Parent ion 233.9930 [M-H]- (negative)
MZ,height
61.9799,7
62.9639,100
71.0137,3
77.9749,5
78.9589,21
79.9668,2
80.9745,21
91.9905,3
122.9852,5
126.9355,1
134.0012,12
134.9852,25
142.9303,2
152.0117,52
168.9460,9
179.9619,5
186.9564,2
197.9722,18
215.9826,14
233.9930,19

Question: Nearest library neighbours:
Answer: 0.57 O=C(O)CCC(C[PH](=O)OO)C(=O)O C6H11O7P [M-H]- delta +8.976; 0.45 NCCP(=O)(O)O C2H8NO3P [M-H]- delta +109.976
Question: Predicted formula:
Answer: C3H11NO7P2
Question: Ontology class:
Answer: Organic phosphonic acids and derivatives / Bisphosphonates
Question: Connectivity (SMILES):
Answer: NCCC(O)(P(=O)(O)O)P(=O)(O)O
Question: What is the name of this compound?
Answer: Pamidronic acid
Question: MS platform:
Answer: Orbitrap ID-X, MSn scans merged into one pseudo-MS2
Question: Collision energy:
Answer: stepped or merged NCE 20/30/40/60
